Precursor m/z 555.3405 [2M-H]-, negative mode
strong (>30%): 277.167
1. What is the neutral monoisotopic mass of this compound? 278.1743
2. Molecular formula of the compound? C14H22N4O2
3. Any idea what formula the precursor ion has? C28H43N8O4-
4. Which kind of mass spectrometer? Bruker timsTOF Pro 2
5. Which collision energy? 40 eV
6. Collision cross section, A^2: 238.6
